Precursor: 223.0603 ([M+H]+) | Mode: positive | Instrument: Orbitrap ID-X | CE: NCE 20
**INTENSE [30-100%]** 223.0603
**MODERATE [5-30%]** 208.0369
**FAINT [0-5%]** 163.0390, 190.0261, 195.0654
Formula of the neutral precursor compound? C11H10O5. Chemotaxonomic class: Phenylpropanoids and polyketides > Coumarins and derivatives > Hydroxycoumarins. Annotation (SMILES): c1(OC)cc2ccc(=O)oc2c(OC)c1O. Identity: Isofraxidin. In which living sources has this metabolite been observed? Eleutherococcus senticosus, Artemisia minor, Artemisia annua, among others.
